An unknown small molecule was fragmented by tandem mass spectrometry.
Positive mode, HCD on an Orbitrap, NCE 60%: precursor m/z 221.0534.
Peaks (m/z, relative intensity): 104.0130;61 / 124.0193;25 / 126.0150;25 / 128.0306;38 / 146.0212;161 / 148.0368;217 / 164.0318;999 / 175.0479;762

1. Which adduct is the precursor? [M+H]+
2. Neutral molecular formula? C8H7F3N2O2
3. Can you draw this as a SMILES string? O=C(O)CNc1ccc(C(F)(F)F)cn1
